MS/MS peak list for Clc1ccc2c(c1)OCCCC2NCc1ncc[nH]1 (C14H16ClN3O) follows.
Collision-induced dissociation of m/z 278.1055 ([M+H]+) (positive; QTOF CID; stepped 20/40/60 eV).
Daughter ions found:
HIGH, over 30% at m/z 81.0448	98.0715	125.0157	145.0652	146.0729	181.0423.
MID, 5 to 30% at m/z 115.0546	117.0698	131.0495	141.0109.
